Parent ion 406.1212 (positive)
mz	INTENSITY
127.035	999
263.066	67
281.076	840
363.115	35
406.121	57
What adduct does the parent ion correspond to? [M+H]+
What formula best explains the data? C19H17F2N3O5
Which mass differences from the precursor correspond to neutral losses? CHNO (isocyanic acid) to 363.115
Unsaturation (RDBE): 12
Record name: Cabotegravir
SMILES: c1(F)ccc(CNC(=O)c2cn3c(c(O)c2=O)C(=O)N2C(C)COC2C3)c(F)c1
Which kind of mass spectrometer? Orbitrap ID-X
Collision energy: 30% (normalized)
